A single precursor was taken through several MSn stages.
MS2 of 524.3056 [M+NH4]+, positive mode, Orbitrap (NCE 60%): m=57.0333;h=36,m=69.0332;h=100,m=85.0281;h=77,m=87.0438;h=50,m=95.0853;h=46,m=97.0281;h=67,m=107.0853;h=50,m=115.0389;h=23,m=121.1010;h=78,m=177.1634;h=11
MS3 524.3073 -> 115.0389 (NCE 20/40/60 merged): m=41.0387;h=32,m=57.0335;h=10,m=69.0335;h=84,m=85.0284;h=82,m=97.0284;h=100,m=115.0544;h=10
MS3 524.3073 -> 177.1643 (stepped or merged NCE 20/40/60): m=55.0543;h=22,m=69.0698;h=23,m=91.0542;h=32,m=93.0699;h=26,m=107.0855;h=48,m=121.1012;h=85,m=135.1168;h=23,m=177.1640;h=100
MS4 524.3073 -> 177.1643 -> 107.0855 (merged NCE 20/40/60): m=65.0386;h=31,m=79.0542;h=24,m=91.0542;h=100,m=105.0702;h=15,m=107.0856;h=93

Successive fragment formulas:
C24H46NO11+ -(C19H39NO8)-> C5H7O3+
C24H46NO11+ -(C11H25NO11)-> C13H21+ -(C5H10)-> C8H11+
FORMULA: C24H42O11
CLASS: Terpene glycosides
SMILES: OC1C(OCC2OC(OC3CC(C)C(C=CC(C)O)C(C)(C)C3)C(O)C(O)C2O)OCC1(O)CO
